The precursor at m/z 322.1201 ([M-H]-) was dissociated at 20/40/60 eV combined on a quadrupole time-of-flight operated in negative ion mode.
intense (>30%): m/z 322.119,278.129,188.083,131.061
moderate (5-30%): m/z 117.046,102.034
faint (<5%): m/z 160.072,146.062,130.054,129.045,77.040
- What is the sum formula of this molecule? C18H17N3O3
- Canonical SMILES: CN(Cc1ccc(C(=O)O)cc1)C(=O)Cn1ncc2ccccc21
